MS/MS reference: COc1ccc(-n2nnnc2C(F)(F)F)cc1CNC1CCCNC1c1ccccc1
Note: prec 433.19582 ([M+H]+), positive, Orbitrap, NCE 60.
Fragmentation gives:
s [over 30%]: 132.08086	160.11223	179.04185	199.04813 | m [5 to 30%]: 82.06512	84.08076	91.05422	103.05421	115.05429	117.05734	117.06995	128.06212	130.06526	131.08565	157.03984	181.05759	197.05243	201.06380	229.05890 | w [up to 5%]: 217.05875
